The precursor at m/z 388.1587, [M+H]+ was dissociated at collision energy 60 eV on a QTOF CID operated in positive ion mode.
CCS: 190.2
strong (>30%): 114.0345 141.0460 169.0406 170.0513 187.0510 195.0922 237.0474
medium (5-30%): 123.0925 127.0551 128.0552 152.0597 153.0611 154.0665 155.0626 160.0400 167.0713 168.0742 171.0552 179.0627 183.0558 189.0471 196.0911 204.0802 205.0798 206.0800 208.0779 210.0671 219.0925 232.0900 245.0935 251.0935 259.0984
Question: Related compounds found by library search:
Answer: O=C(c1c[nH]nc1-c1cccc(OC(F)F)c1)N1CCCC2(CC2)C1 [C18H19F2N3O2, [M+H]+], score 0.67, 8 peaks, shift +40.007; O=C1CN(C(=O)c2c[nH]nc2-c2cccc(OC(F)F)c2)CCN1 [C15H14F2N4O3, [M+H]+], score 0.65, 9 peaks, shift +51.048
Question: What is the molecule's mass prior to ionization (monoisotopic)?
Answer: 387.1507
Question: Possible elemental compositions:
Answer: C12H24F6N3O2P (+1.0 ppm), C19H19F2N5O2 (+1.9 ppm), C21H22FNO5 (+8.3 ppm); 94 CHNOPSFCl formulas within 10 ppm
Question: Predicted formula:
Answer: C19H19F2N5O2
Question: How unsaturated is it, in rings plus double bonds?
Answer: 12
Question: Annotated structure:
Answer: Cn1cc(C2CCN(C(=O)c3c[nH]nc3-c3cccc(OC(F)F)c3)C2)cn1
